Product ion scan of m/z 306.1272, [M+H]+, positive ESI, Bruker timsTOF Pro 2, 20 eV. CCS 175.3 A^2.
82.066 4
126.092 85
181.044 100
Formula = C15H19N3O2S
Fragments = 181.044 C8H9N2OS+, 126.092 C7H12NO+, 82.066 C5H8N+
Smiles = COc1ccc2nc(NC(=O)CC3CCNCC3)sc2c1
